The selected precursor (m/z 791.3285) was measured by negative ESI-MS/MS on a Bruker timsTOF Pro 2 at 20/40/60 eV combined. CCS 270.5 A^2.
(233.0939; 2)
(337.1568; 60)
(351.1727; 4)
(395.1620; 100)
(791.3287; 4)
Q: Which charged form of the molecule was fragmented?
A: [2M-H]-
Q: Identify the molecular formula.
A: C22H24N2O5
Q: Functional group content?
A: carboxylic acid, amide, lactam, benzene ring
Q: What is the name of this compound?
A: 2-{3-[({1-[(4-methylphenyl)methyl]-5-oxopyrrolidin-2-yl}formamido)methyl]phenoxy}acetic acid
Q: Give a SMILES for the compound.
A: C1CC(=O)N(Cc2ccc(C)cc2)C1C(=O)NCc1cccc(OCC(=O)O)c1
